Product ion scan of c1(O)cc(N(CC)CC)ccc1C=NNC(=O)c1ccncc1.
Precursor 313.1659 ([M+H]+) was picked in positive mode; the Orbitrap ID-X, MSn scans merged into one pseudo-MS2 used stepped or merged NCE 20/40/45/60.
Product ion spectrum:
63.023 = 15 "C5H3+"
65.039 = 12 "C5H5+"
80.049 = 23 "C5H6N+"
90.034 = 8 "C6H4N+"
92.049 = 15 "C6H6N+"
118.065 = 8 "C8H8N+"
121.040 = 15 "C6H5N2O+"
123.055 = 8 "C6H7N2O+"
136.112 = 8 "C9H14N+"
146.097 = 14 "C10H12N+"
147.055 = 60 "C8H7N2O+"
148.051 = 25 "C7H6N3O+"
149.071 = 9
162.079 = 13 "C9H10N2O+"
163.087 = 22 "C9H11N2O+"
163.123 = 44 "C10H15N2+"
164.107 = 9 "C10H14NO+"
177.103 = 39 "C10H13N2O+"
191.118 = 100 "C11H15N2O+"
313.167 = 90 "C17H21N4O2+"
